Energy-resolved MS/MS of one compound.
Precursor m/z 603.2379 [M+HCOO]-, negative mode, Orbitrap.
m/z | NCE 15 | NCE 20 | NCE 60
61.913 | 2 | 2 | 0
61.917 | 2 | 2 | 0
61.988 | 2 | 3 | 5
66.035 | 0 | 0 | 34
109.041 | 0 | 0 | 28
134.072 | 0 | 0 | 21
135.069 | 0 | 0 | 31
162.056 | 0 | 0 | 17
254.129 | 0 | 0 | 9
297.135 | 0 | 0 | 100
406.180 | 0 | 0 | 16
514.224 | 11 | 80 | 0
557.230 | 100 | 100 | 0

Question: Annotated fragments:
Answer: 557.230 C30H30FN6O4-, 162.056 C9H8NO2-, 134.072 C7H8N3-, 109.041 C5H5N2O-, 66.035 C4H4N-
Question: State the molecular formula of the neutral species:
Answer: C30H31FN6O4
Question: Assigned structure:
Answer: COc1c(C)cc(NC(=O)c2nn(Cc3ccc(F)cc3)c3c2CN(C(=O)c2ccc[nH]2)CC3(C)C(N)=O)cc1C
